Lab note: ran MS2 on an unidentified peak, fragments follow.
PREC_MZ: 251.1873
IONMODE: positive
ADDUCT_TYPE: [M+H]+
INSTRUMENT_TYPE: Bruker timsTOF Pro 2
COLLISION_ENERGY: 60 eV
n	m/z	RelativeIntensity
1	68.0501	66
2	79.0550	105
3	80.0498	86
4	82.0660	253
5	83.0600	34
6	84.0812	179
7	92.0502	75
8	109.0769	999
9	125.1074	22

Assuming [M+H]+, subtracting the adduct gives 251.1873 - 1.0073 = 250.1800 Da for the neutral.
Entry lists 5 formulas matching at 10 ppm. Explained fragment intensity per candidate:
C10H23FN4O2 -1.9 ppm, 75%
C13H22N4O +2.6 ppm, 100%
C11H27N2O2P -4.0 ppm, 65%
C12H27ClN2O -4.7 ppm, 0%
C12H26O5 +8.0 ppm, 0%
The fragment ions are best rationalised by C13H22N4O (delta +2.6 ppm, RDBE 5).
MS2 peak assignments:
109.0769 C6H9N2+, loss of C7H14N2O
84.0812 C5H10N+, loss of C8H13N3O; tetrahydropyridinium (piperidine type)
82.0660 C5H8N+, loss of C8H15N3O
80.0498 C5H6N+, loss of C8H17N3O
79.0550 C6H7+, loss of C7H16N4O
Result: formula C13H22N4O, SMILES c1(C)cc(C)nn1CC(=O)N1CCCC(NC)C1
